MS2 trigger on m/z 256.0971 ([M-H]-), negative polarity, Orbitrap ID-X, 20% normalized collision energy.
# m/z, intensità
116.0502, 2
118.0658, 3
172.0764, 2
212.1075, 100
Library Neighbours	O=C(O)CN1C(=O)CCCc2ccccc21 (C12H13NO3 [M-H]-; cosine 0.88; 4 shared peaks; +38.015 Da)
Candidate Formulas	C7H19N3O5S (-0.6 ppm), C9H16N5O2P (+0.8 ppm), C13H17F2NS (-2.3 ppm), C15H15NO3 (-3.2 ppm), C7H17ClFN5O2 (-4.3 ppm); 10 CHNOPSFCl formulas within 5 ppm
Formula	C15H15NO3
Precursor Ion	C15H14NO3-
Groups	carboxylic acid, amide, benzene ring
Smiles	O=C(O)C1CN(C(=O)C2CC23CC3)c2ccccc21
